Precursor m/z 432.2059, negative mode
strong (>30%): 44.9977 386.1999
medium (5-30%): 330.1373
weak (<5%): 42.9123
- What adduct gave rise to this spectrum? [M+HCOO]-
- Possible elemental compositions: C14H32Cl2FN7 (-0.9 ppm), C20H26FN5O2 (+1.7 ppm), C16H31F2NO7 (+2.2 ppm); 28 CHNOPSFCl formulas within 5 ppm
- Formula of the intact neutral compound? C20H26FN5O2
- List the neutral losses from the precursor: CH2O2 (formic acid from the adduct) to 386.1999
- Identify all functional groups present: urea, benzene ring, piperidine, aryl fluoride
- Tentative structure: CC1(C)CC(NC(=O)N2CCC(Cn3ccnn3)CC2)c2ccc(F)cc2O1
- Which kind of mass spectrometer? Orbitrap ID-X
- Which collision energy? 20% (normalized)
